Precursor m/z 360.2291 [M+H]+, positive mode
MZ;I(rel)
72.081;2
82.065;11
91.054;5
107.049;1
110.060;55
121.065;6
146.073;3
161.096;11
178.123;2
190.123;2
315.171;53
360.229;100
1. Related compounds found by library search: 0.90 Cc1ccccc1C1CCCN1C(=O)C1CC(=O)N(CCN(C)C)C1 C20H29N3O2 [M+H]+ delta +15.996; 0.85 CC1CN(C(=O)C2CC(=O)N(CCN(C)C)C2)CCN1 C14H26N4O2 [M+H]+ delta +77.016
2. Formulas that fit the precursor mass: C11H31FN7O3P (+2.3 ppm), C20H29N3O3 (+2.6 ppm), C15H30ClN7O (+5.0 ppm), C14H30N7O2P (+5.5 ppm); 27 CHNOPSFCl formulas within 10 ppm
3. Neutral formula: C20H29N3O3
4. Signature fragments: 91.054 = benzyl/tropylium
5. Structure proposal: COc1ccccc1C1CCCN1C(=O)C1CC(=O)N(CCN(C)C)C1
6. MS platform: Bruker timsTOF Pro 2
7. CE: stepped 20/40/60 eV
8. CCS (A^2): 187.6
